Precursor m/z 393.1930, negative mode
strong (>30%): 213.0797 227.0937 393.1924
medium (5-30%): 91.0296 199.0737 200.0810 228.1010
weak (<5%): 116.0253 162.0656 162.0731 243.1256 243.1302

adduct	[M-H]-
neutral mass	394.2005
formula	C22H26N4O3
precursor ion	C22H25N4O3-
smiles	COc1cc(C)c(CN(C)c2ccc(-c3nc(C)c(C)c(=O)[nH]3)cn2)cc1OC
instrument	Bruker timsTOF Pro 2
collision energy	20/40/60 eV combined
ccs	211.1
